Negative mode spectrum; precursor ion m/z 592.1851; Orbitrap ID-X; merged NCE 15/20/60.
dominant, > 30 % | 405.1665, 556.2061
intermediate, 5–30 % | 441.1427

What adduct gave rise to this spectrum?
[M+Cl]-
Formulas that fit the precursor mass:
C26H32ClN7O5 (+0.6 ppm), C24H28F5N7O3 (-3.0 ppm), C23H38ClF2N3O6S (+3.4 ppm), C19H37ClFN9O3S2 (+4.2 ppm); 226 CHNOPSFCl formulas within 5 ppm
What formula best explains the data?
C26H32ClN7O5
What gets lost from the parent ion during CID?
ClH (hydrogen chloride) to 556.2061
Equivalents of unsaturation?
14
Assigned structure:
CNC(=O)COc1cc2cc(Nc3nc(N4CCC(C(=O)N(C)C)CC4)ncc3Cl)cc(OC)c2n(C)c1=O
